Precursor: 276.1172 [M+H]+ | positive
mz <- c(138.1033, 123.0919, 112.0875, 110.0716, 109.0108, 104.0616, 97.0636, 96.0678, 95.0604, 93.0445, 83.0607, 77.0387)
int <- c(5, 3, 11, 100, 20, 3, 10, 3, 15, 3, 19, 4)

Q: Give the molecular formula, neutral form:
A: C14H17N3OS
Q: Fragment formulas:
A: 138.1033 C7H12N3+, 112.0875 C5H10N3+, 110.0716 C5H8N3+, 109.0108 C6H5S+, 95.0604 C5H7N2+, 93.0445 C5H5N2+, 83.0607 C4H7N2+, 77.0387 C6H5+
Q: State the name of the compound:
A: N-(1,3-dimethyl-1H-pyrazol-5-yl)-2-(phenylsulfanyl)propanamide
Q: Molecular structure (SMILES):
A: Cc1cc(NC(=O)C(C)Sc2ccccc2)n(C)n1
Q: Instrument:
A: Bruker timsTOF Pro 2
Q: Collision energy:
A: 60 eV
Q: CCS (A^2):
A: 164.0
